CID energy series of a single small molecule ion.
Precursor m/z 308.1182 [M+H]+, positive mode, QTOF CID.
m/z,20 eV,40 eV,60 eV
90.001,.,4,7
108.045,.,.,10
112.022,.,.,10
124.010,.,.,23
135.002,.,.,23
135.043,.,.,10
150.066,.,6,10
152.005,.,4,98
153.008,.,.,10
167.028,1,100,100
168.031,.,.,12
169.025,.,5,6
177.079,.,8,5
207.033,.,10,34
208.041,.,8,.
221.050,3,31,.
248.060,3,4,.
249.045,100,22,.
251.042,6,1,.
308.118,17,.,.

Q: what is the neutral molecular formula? C13H17N5O2S
Identify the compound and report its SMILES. COc1ccc(-n2cnnc2SCC(=O)NC(C)C)cn1
Compound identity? 2-{[4-(6-methoxypyridin-3-yl)-4H-1,2,4-triazol-3-yl]sulfanyl}-N-(propan-2-yl)acetamide
